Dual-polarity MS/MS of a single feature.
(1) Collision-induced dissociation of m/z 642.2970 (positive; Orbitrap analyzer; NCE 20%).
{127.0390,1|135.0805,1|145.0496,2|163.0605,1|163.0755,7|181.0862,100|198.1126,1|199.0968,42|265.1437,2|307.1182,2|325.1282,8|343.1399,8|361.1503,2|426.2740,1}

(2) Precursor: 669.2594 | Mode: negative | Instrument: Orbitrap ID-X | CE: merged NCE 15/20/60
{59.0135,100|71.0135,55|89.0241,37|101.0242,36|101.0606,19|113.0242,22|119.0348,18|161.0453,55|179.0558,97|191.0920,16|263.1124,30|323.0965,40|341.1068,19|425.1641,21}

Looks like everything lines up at 624.2632 from 642.2970 as [M+NH4]+, 624.2612 from 669.2594 as [M+HCOO]- neutral.
{"formula": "C27H44O16", "fragments": "from the [M+NH4]+ precursor, 343.1399 C16H23O8+, 325.1282 C16H21O7+, 199.0968 C10H15O4+, 181.0862 C10H13O3+, 163.0755 C10H11O2+", "class": "Lipids and lipid-like molecules > Prenol lipids > Terpene glycosides", "smiles": "CC(C)CC(=O)OC1OC=C(COC2OC(COC3OC(CO)C(O)C(O)C3O)C(O)C(O)C2O)C2CC(O)C(CO)C12", "name": "Kanokoside D", "main_family": "Caprifoliaceae"}
